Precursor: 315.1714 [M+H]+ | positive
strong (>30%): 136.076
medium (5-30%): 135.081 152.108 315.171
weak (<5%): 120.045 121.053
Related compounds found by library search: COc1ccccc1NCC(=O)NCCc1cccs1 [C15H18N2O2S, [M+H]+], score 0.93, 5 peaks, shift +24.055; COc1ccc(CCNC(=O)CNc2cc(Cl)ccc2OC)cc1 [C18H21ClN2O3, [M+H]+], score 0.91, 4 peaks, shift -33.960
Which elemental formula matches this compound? C18H22N2O3
Anyone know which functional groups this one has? amide, methoxy, aniline nitrogen, benzene ring
Structure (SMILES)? COc1ccc(CCNC(=O)CNc2ccccc2OC)cc1
MS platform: Bruker timsTOF Pro 2
Collision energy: 20 eV
CCS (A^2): 173.3
